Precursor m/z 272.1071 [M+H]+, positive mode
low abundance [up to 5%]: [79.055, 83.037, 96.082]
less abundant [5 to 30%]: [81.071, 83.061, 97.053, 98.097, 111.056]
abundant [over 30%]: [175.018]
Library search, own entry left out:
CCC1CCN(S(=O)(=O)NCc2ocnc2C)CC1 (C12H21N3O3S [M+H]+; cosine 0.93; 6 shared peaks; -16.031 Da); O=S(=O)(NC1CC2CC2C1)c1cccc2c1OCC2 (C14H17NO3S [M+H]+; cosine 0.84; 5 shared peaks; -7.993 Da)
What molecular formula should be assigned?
C11H17N3O3S
Structure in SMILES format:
C1CC2CC1N(S(=O)(=O)NCc1ocnc1C)C2
Instrument:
Bruker timsTOF Pro 2
CE:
40 eV
CCS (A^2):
161.7
